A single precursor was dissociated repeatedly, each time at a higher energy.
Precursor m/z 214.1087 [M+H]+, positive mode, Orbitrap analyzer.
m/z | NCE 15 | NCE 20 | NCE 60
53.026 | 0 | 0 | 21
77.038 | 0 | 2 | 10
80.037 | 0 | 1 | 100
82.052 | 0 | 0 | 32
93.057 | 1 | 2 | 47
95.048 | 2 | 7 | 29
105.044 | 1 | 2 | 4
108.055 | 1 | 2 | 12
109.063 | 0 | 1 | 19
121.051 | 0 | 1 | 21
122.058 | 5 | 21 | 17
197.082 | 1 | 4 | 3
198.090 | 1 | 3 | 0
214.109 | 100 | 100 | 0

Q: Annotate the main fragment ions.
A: 122.058 C5H6N4+, 121.051 C5H5N4+, 109.063 C5H7N3+, 108.055 C5H6N3+
Q: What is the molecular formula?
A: C11H11N5
Q: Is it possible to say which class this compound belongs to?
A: Aminopyridines and derivatives
Q: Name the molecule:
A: phenazopyridine
Q: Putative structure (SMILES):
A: Nc1ccc(N=Nc2ccccc2)c(N)n1
